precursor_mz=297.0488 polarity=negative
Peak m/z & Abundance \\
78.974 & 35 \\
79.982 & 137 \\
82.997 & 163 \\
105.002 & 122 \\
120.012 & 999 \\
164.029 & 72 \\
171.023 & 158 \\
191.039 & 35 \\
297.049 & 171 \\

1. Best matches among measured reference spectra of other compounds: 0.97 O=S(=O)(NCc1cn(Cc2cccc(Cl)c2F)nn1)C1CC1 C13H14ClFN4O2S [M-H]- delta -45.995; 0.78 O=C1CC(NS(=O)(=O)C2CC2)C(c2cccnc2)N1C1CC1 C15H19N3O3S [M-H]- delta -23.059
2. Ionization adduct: [M-H]-
3. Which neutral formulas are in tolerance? C11H14N4O2S2 (+0.9 ppm), C9H13F6O2P (+1.1 ppm), C14H13F2O3P (-3.2 ppm), C7H14ClF3N2O5 (+5.8 ppm), C13H12F2N2O2S (-9.0 ppm); 62 CHNOPSFCl formulas within 10 ppm
4. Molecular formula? C11H14N4O2S2
5. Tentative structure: O=S(=O)(NCc1cn(Cc2cccs2)nn1)C1CC1
6. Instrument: Bruker timsTOF Pro 2
7. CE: stepped 20/40/60 eV
8. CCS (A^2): 173.1
